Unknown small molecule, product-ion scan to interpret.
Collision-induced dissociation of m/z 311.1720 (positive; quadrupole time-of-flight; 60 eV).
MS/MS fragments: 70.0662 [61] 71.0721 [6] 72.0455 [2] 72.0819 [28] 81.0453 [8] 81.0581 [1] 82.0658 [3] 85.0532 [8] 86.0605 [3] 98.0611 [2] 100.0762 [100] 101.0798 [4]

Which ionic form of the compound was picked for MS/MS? [M+H]+. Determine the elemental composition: C14H22N4O4. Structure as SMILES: CCc1noc(COC2CN(C(=O)C3CN(C)CCO3)C2)n1.
